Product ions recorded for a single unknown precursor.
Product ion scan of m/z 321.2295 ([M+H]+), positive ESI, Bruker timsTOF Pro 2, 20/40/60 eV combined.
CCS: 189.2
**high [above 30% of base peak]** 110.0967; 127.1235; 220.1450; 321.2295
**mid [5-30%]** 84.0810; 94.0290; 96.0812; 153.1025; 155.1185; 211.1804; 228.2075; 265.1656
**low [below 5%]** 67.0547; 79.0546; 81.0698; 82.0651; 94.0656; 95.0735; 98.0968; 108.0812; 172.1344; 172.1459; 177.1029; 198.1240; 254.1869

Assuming [M+H]+, what neutral mass results? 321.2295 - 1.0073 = 320.2222 Da.
My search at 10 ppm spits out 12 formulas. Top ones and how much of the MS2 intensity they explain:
C14H29FN4O3 -0.5 ppm, 58%
C17H28N4O2 +3.1 ppm, 100%
C12H29ClN8 +5.8 ppm, 74%
C14H32N4O2S -7.4 ppm, 58%
C10H25FN10O +7.9 ppm, 84%
Record: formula C17H28N4O2; mass accuracy +3.1 ppm; RDBE 6; chosen by fragment support.
Fragment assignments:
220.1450 C12H18N3O+, loss of C5H11NO
155.1185 C8H15N2O+, loss of C9H14N2O
153.1025 C8H13N2O+, loss of C9H16N2O
127.1235 C7H15N2+, loss of C10H14N2O2
110.0967 C7H12N+, loss of C10H17N3O2
94.0290 C5H4NO+, loss of C12H25N3O
84.0810 C5H10N+, loss of C12H19N3O2; tetrahydropyridinium (piperidine type)
Taken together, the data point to CC(C)(C)NC(=O)CN1CCC(CNC(=O)c2ccc[nH]2)CC1 (C17H28N4O2).
